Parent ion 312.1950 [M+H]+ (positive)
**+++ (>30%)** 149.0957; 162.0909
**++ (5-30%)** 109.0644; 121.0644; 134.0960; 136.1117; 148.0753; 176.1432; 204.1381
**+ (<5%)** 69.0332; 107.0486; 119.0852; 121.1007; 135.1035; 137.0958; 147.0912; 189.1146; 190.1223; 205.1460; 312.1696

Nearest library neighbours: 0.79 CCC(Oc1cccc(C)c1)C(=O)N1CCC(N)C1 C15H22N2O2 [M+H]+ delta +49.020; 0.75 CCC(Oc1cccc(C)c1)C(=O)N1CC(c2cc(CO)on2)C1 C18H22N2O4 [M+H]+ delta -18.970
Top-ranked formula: C20H25NO2
What's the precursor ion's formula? C20H26NO2+
Major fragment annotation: 162.0909 C10H12NO+, 149.0957 C10H13O+, 134.0960 C9H12N+
Connectivity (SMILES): C(CC)(Oc1cccc(C)c1)C(=O)Nc1c(C)cc(C)cc1C
Instrument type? Orbitrap ID-X
Energy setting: NCE 30%
